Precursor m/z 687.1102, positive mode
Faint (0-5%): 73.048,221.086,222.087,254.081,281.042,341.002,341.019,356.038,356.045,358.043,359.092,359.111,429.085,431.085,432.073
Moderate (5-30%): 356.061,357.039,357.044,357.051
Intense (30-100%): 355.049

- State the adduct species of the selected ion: [2M+Na]+
- Anyone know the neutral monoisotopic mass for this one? 332.0598
- Neutral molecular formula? C13H17ClN2O4S
- What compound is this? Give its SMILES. CS(=O)(=O)N1CCCN(C(=O)c2ccc(O)c(Cl)c2)CC1
- Which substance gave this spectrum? 2-chloro-4-(4-methanesulfonyl-1,4-diazepane-1-carbonyl)phenol
- Instrument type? Bruker timsTOF Pro 2
- Collision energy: 40 eV
- CCS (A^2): 241.9
